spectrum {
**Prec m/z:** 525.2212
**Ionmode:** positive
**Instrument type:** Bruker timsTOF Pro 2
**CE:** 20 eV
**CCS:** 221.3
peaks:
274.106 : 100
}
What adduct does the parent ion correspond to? [2M+Na]+. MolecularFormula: C13H17NO4. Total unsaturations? 6.
